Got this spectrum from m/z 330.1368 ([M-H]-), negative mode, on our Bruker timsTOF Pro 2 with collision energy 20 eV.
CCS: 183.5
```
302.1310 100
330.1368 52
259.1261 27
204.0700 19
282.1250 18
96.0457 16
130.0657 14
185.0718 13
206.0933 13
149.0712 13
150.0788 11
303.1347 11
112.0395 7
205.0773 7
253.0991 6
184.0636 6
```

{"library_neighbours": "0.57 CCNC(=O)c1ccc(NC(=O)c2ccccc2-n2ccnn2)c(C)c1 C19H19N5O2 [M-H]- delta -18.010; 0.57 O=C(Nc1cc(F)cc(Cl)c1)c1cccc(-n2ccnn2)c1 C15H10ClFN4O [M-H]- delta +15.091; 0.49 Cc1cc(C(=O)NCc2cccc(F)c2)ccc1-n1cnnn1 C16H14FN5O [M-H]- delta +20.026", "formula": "C16H18FN5O2", "smiles": "Cc1c(NC(=O)C2(C)CNC(=O)C2)nnn1Cc1ccccc1F"}
